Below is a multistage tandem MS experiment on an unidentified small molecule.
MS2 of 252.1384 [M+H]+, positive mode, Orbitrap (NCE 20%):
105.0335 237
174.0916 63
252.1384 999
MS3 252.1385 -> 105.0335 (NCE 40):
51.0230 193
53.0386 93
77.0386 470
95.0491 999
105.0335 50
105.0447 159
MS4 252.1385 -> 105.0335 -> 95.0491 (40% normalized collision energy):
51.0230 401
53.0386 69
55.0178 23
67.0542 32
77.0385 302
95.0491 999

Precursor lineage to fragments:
C17H18NO+ -(C10H13N)-> C7H5O+
Chemical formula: C17H17NO. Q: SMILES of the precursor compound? c1(C(=O)C=CNc2cc(C)ccc2C)ccccc1.
